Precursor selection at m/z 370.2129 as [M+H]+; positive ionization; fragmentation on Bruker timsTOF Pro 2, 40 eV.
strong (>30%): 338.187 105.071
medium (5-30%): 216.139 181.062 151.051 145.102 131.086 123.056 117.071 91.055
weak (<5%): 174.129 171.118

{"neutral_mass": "369.2052", "precursor_ion": "C21H28N3O3+", "fragments": "338.187 C20H24N3O2+; 151.051 C7H7N2O2+; 105.071 C8H9+", "neutral_losses": "CH4O (methanol) to 338.187", "formula": "C21H27N3O3", "rdbe": "10", "groups": "amide, methoxy, benzene ring", "smiles": "COCCn1nc(C(=O)N2CCCC(C)(c3ccccc3)CC2)ccc1=O"}
